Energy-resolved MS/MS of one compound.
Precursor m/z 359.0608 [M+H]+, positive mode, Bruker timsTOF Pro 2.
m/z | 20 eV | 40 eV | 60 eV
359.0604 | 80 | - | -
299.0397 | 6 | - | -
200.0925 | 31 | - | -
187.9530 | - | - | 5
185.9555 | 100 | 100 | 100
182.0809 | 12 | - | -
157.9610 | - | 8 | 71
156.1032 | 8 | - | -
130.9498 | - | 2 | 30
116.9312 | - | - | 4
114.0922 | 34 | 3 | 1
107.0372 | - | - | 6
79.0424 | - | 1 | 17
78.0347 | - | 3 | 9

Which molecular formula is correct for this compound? C14H19BrN2O4. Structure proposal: Cn1cc(Br)cc1C(=O)N(CCC(=O)O)CC1CCCO1. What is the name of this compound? 3-[1-(4-bromo-1-methyl-1H-pyrrol-2-yl)-N-[(oxolan-2-yl)methyl]formamido]propanoic acid.
